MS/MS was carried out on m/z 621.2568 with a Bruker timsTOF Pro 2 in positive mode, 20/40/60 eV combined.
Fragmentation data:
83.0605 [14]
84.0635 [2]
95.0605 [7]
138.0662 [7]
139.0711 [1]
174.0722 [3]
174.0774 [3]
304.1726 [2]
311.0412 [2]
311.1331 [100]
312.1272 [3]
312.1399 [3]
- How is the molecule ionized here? [2M+H]+
- Which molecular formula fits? C14H16F2N4O2
- Give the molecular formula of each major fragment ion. 138.0662 C6H8N3O+, 95.0605 C5H7N2+, 83.0605 C4H7N2+
- Which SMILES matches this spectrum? c1(OCCNC(=O)NCc2cnn(C)c2)ccc(F)c(F)c1
